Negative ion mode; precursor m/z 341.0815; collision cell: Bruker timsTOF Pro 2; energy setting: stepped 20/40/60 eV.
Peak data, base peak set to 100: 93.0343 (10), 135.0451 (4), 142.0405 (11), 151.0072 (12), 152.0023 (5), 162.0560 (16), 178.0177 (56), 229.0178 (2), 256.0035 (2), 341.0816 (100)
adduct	[M-H]-
neutral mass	342.0884
precursor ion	C17H14ClN4O2-
formula	C17H15ClN4O2
smiles	N#Cc1nc(N2CCN(C(=O)c3cccc(O)c3)CC2)ccc1Cl
